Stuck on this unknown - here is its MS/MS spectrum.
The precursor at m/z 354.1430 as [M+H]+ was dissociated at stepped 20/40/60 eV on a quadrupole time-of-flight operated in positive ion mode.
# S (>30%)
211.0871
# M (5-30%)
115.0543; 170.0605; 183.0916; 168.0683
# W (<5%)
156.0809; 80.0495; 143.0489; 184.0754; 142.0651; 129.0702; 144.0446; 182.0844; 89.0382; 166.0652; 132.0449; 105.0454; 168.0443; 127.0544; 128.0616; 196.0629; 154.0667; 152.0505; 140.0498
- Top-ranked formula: C17H18F3N3O2
- Any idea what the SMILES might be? CN(Cc1cn(C)nc1-c1cc2ccccc2o1)CC(O)C(F)(F)F
